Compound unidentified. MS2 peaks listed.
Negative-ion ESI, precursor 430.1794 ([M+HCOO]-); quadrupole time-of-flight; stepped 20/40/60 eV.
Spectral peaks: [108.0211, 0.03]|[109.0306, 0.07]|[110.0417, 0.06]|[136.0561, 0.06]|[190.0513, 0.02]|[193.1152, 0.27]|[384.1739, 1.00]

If [M+HCOO]- is correct, the neutral compound is 430.1794 - 44.9982 = 385.1812 Da.
Taking C21H24FN3O3 from the 73 candidates at 10 ppm (+2.7 ppm error, RDBE 11).
Can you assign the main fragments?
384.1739 C21H23FN3O3-, loss of formic acid from the adduct (CH2O2)
193.1152 C11H14FN2-, loss of C11H11NO5
136.0561 C8H7FN-, loss of C14H18N2O5
110.0417 C6H5FN-, loss of C16H20N2O5
For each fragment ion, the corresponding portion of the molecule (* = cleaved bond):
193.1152 *N1CCC(Nc2ccc(F)cc2)CC1
110.0417 *Nc1ccc(F)cc1
Taken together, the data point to N-[(2,3-dihydro-1,4-benzodioxin-2-yl)methyl]-4-[(4-fluorophenyl)amino]piperidine-1-carboxamide (C21H24FN3O3; O=C(NCC1COc2ccccc2O1)N1CCC(Nc2ccc(F)cc2)CC1).
